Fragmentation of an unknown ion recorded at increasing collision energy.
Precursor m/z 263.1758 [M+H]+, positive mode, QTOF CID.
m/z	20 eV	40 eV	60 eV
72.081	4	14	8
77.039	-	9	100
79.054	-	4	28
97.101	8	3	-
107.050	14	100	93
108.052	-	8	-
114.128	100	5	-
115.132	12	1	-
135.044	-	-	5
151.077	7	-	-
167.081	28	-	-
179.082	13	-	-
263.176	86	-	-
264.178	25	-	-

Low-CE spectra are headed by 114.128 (C7H16N+); high-CE spectra are headed by 77.039 (C6H5+).
Question: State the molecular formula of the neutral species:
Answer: C15H22N2O2
Question: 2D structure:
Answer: CC(C)C1(CNC(=O)NCc2cccc(O)c2)CC1
